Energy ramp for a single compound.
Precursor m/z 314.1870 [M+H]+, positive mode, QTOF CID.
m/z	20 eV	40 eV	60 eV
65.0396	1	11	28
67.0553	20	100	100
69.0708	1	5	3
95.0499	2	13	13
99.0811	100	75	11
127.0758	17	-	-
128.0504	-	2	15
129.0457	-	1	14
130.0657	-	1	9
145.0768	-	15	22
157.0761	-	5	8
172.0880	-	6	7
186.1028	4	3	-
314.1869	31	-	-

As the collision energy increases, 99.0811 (C6H11O+) gives way to 67.0553 (C5H7+) as the dominant ion.
Determine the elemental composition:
C18H23N3O2
Compound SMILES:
COCC1(C(=O)N2CCN(c3ccccc3C#N)CC2)CCC1
